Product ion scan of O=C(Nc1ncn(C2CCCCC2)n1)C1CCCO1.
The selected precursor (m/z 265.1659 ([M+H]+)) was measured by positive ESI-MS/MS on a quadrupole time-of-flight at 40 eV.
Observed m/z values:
m/z=71.050, I=52
m/z=83.086, I=8
m/z=85.051, I=100
m/z=95.036, I=3
m/z=111.031, I=6
m/z=137.083, I=2
m/z=165.077, I=7
m/z=183.089, I=10
CCS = 165.4
